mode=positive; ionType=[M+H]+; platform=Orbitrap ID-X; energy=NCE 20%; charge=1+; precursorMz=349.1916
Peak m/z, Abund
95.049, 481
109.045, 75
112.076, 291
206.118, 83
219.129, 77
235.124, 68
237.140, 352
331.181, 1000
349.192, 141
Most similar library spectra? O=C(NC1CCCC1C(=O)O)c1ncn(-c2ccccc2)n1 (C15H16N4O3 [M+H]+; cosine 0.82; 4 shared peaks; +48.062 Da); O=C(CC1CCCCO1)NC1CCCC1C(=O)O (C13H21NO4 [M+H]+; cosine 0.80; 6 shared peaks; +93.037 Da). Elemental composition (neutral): C19H25FN2O3. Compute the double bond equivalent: 8. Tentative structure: C1CCCC1(O)C(=O)N1CCC(C(=O)NCc2ccc(F)cc2)CC1. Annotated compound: N-[(4-fluorophenyl)methyl]-1-(1-hydroxycyclopentanecarbonyl)piperidine-4-carboxamide.
